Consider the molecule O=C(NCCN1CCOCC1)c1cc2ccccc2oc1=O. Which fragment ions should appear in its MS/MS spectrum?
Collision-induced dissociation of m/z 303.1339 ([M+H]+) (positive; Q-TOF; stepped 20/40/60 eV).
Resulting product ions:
**dominant, 30-100%** 172.040 173.027 216.066 303.134
**intermediate, 5-30%** 89.039 101.039 116.050 128.050
Collision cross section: 170.9
